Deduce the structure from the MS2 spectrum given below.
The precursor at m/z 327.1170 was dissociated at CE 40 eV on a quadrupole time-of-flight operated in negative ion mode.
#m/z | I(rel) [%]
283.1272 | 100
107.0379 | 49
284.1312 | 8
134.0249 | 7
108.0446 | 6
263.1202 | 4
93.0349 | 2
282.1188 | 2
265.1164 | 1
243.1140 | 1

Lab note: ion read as [M-H]-, so M = 327.1170 + 1.0073 = 328.1243 Da.
61 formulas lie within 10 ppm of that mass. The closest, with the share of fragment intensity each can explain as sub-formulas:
C10H16N8O5 -0.3 ppm, 95%
C18H20N2O2S -0.8 ppm, 95%
C15H18F2N2O4 +2.5 ppm, 95%
C15H21FN2O3S -4.3 ppm, 95%
C18H17FN2O3 +6.0 ppm, 95%
Both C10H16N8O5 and C15H18F2N2O4 rationalize the MS/MS pattern to the same extent, and the correct formula is C15H18F2N2O4 (+2.5 ppm, RDBE 7).
The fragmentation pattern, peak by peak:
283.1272 C14H17F2N2O2-, loss of carbon dioxide (CO2)
263.1202 C14H16FN2O2-, loss of CHFO2
134.0249 C7H4NO2-, loss of C8H13F2NO2
107.0379 C6H5NO-, loss of C9H12F2NO3
In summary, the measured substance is O=C(O)c1cc(NC(=O)C2CCN(CC(F)F)CC2)ccc1O, of composition C15H18F2N2O4.
